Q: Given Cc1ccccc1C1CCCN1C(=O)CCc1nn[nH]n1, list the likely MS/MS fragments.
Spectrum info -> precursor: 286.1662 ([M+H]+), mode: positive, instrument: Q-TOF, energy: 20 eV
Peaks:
intense [30-100%]: m/z 286.167 [C15H20N5O+]	145.102 [C11H13+]
moderate [5-30%]: m/z 258.161	216.140 [C14H18NO+]	162.128 [C11H16N+]	125.046 [C4H5N4O+]	114.067
faint [0-5%]: m/z 194.104 [C8H12N5O+]	130.078 [C10H10+]	126.067	119.050	117.070 [C9H9+]	105.070 [C8H9+]	96.081 [C6H10N+]	70.066 [C4H8N+]
